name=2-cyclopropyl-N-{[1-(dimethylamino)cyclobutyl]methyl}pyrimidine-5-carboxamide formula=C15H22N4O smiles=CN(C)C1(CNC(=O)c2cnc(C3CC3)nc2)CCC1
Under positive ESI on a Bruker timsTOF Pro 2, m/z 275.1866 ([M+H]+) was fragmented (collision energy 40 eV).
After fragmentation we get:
Product m/z	92.0501	93.0452	112.1124	118.0534	119.0608	147.0558	164.0813	230.1295
I	17	5	2	3	100	99	2	2
